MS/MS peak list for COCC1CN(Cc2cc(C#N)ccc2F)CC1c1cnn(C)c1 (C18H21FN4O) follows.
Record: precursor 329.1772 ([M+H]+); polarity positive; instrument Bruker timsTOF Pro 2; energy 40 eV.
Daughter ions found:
85.0650:3[C5H9O+] 94.0654:3[C6H8N+] 95.0607:7[C5H7N2+] 121.0766:5[C7H9N2+] 134.0404:100[C8H5FN+] 135.0921:12[C8H11N2+] 163.0670:15[C9H8FN2+] 167.1181:8[C9H15N2O+]
CCS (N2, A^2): 182.4
